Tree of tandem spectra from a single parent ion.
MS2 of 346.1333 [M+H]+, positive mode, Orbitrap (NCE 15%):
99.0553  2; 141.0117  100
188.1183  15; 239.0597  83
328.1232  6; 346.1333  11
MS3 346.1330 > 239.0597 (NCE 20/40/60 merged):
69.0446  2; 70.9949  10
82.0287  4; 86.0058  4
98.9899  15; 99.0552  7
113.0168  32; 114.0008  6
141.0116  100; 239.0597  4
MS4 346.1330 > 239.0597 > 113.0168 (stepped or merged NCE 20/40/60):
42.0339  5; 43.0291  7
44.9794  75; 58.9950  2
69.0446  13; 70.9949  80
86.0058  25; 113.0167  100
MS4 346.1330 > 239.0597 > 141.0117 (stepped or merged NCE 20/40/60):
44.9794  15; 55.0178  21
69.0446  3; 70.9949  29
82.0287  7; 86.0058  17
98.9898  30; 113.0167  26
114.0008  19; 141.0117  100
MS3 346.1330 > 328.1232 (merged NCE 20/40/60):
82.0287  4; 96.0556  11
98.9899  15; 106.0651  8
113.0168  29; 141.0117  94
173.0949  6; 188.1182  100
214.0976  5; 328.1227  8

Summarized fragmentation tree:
C16H20N5O2S+ -(C7H9N)-> C9H11N4O2S+ -(C5H6N2O2)-> C4H5N2S+
C16H20N5O2S+ -(C7H9N)-> C9H11N4O2S+ -(C4H6N2O)-> C5H5N2OS+
C16H20N5O2S+ -(H2O)-> C16H18N5OS+
formula	C16H19N5O2S
smiles	CC(CC(=O)Nc1ccccc1C)=NNC(=O)Cc1csc(N)n1
